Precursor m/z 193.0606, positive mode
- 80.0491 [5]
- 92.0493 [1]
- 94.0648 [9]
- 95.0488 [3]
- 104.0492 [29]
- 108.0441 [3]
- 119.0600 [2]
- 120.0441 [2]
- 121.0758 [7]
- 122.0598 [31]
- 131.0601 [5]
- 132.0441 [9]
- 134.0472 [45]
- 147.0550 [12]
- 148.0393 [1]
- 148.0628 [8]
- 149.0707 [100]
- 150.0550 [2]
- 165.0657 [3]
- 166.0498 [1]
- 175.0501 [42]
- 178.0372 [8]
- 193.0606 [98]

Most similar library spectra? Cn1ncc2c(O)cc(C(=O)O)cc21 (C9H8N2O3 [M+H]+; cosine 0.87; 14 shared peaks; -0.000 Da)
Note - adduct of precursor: [M+H]+
Molecular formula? C9H8N2O3
Exercise: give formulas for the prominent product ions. 175.0501 C9H7N2O2+; 149.0707 C8H9N2O+; 147.0550 C8H7N2O+; 134.0472 C7H6N2O+; 132.0441 C8H6NO+
Inferred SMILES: Cn1ncc2cc(C(=O)O)cc(O)c21
Instrument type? Orbitrap ID-X
Collision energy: 30% (normalized)
